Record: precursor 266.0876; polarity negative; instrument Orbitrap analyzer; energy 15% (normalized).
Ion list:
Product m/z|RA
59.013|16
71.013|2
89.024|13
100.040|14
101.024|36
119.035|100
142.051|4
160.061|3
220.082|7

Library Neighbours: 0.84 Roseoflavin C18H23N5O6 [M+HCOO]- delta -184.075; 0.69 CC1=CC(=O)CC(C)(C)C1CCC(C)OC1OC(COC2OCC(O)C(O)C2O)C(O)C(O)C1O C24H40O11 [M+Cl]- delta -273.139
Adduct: [M+HCOO]-
Formula: C8H15NO6
Diagnostic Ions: 59.013 = acetate or sugar cross-ring ion
Class: Organic oxygen compounds > Organooxygen compounds > Carbohydrates and carbohydrate conjugates
Np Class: Carbohydrates / Aminosugars and aminoglycosides
Smiles: OC1C(CO)OC(O)C(NC(C)=O)C1O
Reported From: Homo sapiens, Escherichia coli, Caenorhabditis elegans
